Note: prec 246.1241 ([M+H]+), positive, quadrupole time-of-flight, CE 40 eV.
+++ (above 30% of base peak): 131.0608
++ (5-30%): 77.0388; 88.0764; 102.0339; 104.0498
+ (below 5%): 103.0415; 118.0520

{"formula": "C13H15N3O2", "smiles": "N#Cc1ccc(NCC(=O)N2CCOCC2)cc1"}
